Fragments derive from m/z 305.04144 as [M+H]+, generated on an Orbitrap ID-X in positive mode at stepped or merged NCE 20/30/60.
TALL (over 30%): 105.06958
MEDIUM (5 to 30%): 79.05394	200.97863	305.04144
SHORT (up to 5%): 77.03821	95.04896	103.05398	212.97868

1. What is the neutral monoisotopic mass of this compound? 304.0340
2. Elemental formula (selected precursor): C14H13N2O2S2+
3. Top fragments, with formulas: 200.97863 C6H5N2O2S2+, 105.06958 C8H9+, 103.05398 C8H7+, 79.05394 C6H7+
4. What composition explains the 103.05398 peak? C8H7+
5. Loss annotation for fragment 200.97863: C8H8
6. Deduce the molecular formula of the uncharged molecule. C14H12N2O2S2
7. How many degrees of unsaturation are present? 10
8. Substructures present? phenol, thioether, benzene ring, pyridine, thiazole
9. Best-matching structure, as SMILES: Cc1ccc(CSc2nc3[nH]c(O)cc(=O)c3s2)cc1
